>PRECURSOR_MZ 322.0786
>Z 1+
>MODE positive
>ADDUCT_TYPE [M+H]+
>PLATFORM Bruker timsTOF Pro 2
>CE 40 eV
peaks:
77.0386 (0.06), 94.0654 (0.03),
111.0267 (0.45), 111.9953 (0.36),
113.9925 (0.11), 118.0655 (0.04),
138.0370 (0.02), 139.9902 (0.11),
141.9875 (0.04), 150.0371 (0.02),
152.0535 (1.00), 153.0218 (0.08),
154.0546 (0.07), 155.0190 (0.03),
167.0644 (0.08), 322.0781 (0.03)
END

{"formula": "C15H16ClN3OS", "smiles": "N(C)(C(=O)c1ncccc1Cl)C1CCCc2nc(C)sc21"}
